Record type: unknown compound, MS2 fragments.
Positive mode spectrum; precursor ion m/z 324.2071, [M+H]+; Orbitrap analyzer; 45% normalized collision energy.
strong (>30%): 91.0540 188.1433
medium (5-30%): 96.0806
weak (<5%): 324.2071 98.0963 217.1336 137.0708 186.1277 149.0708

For [M+H]+ the neutral molecule weighs 324.2071 - 1.0073 = 323.1998.
8 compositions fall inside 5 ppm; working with C20H25N3O (+0.2 ppm; RDBE 10).
Which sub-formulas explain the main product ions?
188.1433 C13H18N+, loss of C7H8N2O
96.0806 C6H10N+, loss of C14H16N2O
91.0540 C7H7+, loss of C13H19N3O; benzyl/tropylium
Assigned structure O=c1ccc(C2CC2)nn1CC1CCN(Cc2ccccc2)CC1; molecular formula C20H25N3O.
